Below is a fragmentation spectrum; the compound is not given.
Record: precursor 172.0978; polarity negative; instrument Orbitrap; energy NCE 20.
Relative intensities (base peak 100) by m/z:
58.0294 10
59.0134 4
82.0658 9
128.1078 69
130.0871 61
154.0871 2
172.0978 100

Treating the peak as [M-H]- leaves a neutral of 172.0978 + 1.0073 = 173.1051 Da.
One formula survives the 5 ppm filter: C8H15NO3, -0.7 ppm off, RDBE 2.
Fragment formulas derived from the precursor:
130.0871 C6H12NO2-, loss of ketene (C2H2O)
128.1078 C7H14NO-, loss of carbon dioxide (CO2)
82.0658 C5H8N-, loss of C3H6O3
59.0134 C2H3O2-, loss of C6H11NO; acetate or sugar cross-ring ion
58.0294 C2H4NO-, loss of C6H10O2
Proposed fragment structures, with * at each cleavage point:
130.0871 *NCCCCCC(=O)O
128.1078 *CCCCCNC(C)=O
82.0658 *CCCCCN*
59.0134 *CC(=O)O
Which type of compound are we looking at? Lipids and lipid-like molecules > Fatty Acyls > Fatty acids and conjugates
Output: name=6-Acetamidohexanoic acid; formula=C8H15NO3; smiles=CC(=O)NCCCCCC(=O)O
